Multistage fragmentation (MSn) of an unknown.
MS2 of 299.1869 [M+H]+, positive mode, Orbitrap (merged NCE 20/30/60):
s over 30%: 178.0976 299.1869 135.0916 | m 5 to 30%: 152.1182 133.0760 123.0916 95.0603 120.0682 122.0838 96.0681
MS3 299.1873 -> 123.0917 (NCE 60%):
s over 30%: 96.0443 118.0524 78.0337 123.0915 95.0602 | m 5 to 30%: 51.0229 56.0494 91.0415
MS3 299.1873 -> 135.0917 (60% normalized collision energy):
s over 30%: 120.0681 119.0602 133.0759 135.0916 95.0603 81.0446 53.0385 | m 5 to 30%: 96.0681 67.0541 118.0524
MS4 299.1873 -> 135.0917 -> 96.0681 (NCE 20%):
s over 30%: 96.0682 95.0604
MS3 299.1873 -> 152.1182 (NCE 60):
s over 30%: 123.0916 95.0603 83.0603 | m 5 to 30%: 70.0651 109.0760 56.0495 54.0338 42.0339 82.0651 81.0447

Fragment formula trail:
C17H23N4O+ -(C10H12N2O)-> C7H11N2+
C17H23N4O+ -(C9H12N2O)-> C8H11N2+ -(C3H3)-> C5H8N2+
C17H23N4O+ -(C9H9NO)-> C8H14N3+
Composition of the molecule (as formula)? C17H22N4O
Structure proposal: Cn1ccnc1C1CCN(C(=O)NCCc2ccccc2)C1
